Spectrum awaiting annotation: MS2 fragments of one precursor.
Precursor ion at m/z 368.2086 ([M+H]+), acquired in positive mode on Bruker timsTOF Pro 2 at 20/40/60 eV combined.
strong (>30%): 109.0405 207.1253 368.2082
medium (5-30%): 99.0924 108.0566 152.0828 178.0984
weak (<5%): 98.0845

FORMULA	C20H25N5O2
SMILES	c1(C(=O)N2CCN(CC(=O)N3CCCc4ccccc43)CC2)cc(C)n[nH]1
